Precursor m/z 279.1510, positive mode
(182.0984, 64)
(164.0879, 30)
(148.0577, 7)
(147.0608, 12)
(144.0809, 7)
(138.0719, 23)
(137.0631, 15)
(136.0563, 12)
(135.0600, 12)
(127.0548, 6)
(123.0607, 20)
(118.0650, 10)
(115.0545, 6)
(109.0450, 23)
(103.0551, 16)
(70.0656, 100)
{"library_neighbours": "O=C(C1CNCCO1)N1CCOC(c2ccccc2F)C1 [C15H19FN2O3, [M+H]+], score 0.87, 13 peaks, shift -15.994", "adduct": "[M+H]+", "neutral_mass": "278.1431", "formula": "C15H19FN2O2", "smiles": "O=C(CNC1CC1)N1CCOC(c2ccccc2F)C1", "name": "2-(cyclopropylamino)-1-[2-(2-fluorophenyl)morpholin-4-yl]ethan-1-one", "instrument": "Bruker timsTOF Pro 2", "collision_energy": "40 eV", "ccs": "168.3"}
